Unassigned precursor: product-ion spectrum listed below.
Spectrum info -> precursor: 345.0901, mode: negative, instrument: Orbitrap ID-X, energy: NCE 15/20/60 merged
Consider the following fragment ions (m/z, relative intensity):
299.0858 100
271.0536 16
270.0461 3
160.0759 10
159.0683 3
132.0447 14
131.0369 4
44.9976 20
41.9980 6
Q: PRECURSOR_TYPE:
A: [M+HCOO]-
Q: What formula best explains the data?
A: C16H16N2O2S
Q: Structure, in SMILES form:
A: CCN1C(=O)Cc2cc(C(=O)NCc3cccs3)ccc21
Q: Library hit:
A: 1-ETHYL-2-OXO-N-[(THIOPHEN-2-YL)METHYL]-2,3-DIHYDRO-1H-INDOLE-5-CARBOXAMIDE
